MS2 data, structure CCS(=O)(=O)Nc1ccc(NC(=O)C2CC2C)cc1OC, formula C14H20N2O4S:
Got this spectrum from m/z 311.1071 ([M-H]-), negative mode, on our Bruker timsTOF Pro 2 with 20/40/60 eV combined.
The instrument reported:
121.041 748
176.071 26 C10H10NO2-
189.103 87 C11H13N2O-
203.083 23 C11H11N2O2-
204.091 513 C11H12N2O2-
216.103 23
217.097 32 C12H13N2O2-
219.114 30 C12H15N2O2-
296.084 237 C13H16N2O4S-
311.108 999 C14H19N2O4S-
Ion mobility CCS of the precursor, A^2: 176.4
